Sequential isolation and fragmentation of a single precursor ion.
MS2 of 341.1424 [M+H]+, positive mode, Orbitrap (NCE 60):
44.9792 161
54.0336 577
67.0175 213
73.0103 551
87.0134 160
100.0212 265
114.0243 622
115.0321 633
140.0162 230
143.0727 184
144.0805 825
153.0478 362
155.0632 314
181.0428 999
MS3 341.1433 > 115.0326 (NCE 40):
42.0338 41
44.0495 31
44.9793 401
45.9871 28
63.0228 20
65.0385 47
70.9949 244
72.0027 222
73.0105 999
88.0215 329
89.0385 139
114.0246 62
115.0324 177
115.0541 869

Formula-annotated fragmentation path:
C18H21N4OS+ -(C14H14N2O)-> C4H7N2S+
Q: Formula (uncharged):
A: C18H20N4OS
Q: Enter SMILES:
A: c1(CCNC(=O)c2sc(NC3CC3)nc2C)c[nH]c2ccccc12
